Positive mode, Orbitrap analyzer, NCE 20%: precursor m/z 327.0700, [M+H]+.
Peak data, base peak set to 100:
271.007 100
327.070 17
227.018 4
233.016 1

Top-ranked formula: C14H19BrN2O2
Major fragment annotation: 271.007 C10H12BrN2O2+, 227.018 C9H12BrN2+
Structure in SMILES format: c1c(Br)cncc1C1CCCN1C(=O)OC(C)(C)C
